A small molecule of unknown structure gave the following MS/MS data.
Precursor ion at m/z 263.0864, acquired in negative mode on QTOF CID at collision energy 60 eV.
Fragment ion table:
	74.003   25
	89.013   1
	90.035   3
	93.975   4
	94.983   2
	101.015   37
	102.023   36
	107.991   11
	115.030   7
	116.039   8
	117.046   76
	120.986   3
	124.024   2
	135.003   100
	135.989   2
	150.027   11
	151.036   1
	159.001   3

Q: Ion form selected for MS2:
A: [M-H]-
Q: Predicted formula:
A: C13H16N2O2S
Q: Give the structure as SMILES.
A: CCc1cc(C#N)c(NC(=O)C(OC)C2CC2)s1
